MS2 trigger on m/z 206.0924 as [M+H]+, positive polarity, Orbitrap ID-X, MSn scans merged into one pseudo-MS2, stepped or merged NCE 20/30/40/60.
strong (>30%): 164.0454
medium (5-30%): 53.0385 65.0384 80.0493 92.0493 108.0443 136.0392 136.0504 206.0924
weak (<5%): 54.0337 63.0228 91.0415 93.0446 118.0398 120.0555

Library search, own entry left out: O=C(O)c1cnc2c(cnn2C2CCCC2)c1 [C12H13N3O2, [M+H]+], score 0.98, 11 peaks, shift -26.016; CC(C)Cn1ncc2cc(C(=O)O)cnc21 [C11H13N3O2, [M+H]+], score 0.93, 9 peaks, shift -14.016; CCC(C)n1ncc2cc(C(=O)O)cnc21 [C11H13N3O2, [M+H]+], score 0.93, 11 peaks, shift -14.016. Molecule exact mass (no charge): 205.0851. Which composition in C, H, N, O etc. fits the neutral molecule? C10H11N3O2. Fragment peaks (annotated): 164.0454 C7H6N3O2+; 136.0504 C6H6N3O+; 118.0398 C6H4N3+. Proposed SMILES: CC(C)n1ncc2cc(C(=O)O)cnc21.
